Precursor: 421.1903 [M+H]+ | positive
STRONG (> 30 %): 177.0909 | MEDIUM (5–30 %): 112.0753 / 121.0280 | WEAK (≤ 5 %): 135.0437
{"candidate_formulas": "C16H33FO9S (+0.2 ppm), C20H28N4O4S (-0.2 ppm), C20H34ClO5P (-0.5 ppm), C18H30FN2O6P (+1.1 ppm), C15H31F3N4O2S2 (-2.4 ppm); 77 CHNOPSFCl formulas within 5 ppm", "formula": "C20H28N4O4S", "fragments": "177.0909 C11H13O2+; 135.0437 C8H7O2+; 121.0280 C7H5O2+; 112.0753 C6H10NO+", "rdbe": "9", "smiles": "CCCCOc1ccc(C(=O)N2CCCN(S(=O)(=O)c3cn(C)cn3)CC2)cc1", "instrument": "Orbitrap ID-X", "collision_energy": "30% (normalized)"}
